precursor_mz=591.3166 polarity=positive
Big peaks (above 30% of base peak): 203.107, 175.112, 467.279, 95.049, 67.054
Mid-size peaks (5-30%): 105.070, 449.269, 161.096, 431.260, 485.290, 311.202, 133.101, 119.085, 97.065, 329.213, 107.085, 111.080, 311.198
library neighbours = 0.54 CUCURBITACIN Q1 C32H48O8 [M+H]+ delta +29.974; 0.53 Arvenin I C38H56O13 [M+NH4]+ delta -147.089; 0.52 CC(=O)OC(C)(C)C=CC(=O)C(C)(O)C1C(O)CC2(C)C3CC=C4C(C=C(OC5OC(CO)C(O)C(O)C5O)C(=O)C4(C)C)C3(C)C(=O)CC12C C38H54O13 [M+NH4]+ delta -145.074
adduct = [M+H]+
formula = C32H46O10
smiles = CC12CC(=O)C3(C)C(CC(=O)O)C(C(C)(C)C(=O)O)=CCC3C1(C)CC(O)C2C(C)(O)C(=O)C=CC(C)(C)OC(C)=O
instrument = Orbitrap ID-X
collision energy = merged NCE 20/30/60
